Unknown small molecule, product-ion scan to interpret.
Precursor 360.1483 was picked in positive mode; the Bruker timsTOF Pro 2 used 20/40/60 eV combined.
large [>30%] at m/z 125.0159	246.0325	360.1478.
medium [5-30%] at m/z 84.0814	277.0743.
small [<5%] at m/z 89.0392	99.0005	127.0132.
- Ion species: [M+H]+
- What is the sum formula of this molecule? C19H22ClN3O2
- Structure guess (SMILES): C(c1ccccc1Cl)n1cc(C(=O)N(C)C2CCNCC2)ccc1=O
- Which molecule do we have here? 1-[(2-chlorophenyl)methyl]-N-methyl-6-oxo-N-(piperidin-4-yl)-1,6-dihydropyridine-3-carboxamide
